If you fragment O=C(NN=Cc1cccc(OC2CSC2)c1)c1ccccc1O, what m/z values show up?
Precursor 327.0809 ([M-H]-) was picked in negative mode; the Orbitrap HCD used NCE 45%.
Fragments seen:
> 30 %: [136.0396 [C7H6NO2-] / 93.0339 [C6H5O-] / 118.0291 [C7H4NO-]]
5–30 %: [145.0650 [C10H9O-] / 92.0261 [C6H4O-] / 41.9980 [CNO-] / 108.0208 / 143.0493 / 120.0209 [C7H4O2-] / 133.0651 [C9H9O-]]
